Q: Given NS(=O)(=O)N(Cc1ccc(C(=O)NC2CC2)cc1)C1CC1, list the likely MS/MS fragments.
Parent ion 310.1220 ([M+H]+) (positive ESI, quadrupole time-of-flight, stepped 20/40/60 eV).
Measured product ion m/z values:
MAJOR [over 30%] at m/z 116.050, 172.076, 253.065.
MODERATE [5 to 30%] at m/z 89.039, 90.047, 115.055, 117.059, 127.055, 143.073, 144.045, 144.081.
MINOR [up to 5%] at m/z 118.042.
CCS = 178.5
